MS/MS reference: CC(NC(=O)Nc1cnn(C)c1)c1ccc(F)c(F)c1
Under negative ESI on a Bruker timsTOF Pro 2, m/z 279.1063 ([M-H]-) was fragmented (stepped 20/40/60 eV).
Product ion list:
STRONG, over 30%: 113.0213; 167.0190; 182.0424 | MEDIUM, 5 to 30%: 73.0098; 81.0337; 93.0134; 96.0566; 96.0590; 154.0468 | WEAK, up to 5%: 73.0081; 93.0162; 139.0364; 279.1031
